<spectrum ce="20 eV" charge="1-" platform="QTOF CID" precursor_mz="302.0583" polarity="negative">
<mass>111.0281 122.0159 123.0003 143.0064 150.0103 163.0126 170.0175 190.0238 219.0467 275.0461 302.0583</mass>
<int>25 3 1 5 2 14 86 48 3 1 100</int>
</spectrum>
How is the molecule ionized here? [M-H]-
Predicted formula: C12H12F3N3OS
Main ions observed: 190.0238 C6H3F3N3O-; 170.0175 C6H2F2N3O-
Notes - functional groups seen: amide; thiophene; pyrazole; trifluoromethyl
Give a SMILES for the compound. CCc1ccc(C(=O)Nc2cnn(CC(F)(F)F)c2)s1
